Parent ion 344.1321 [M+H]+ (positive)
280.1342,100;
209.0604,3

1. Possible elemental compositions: C19H19ClFN3 (-1.0 ppm), C19H21NO3S (+1.8 ppm), C12H15F6N5 (+4.8 ppm), C15H17N7OS (+9.6 ppm); 63 CHNOPSFCl formulas within 10 ppm
2. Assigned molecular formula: C19H21NO3S
3. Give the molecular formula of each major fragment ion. 280.1342 C18H18NO2+
4. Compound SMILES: Cc1c(C(=O)N(C)C(C)CS(C)=O)oc2c1ccc1ccccc12
5. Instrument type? Bruker timsTOF Pro 2
6. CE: 20 eV
7. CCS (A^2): 179.7
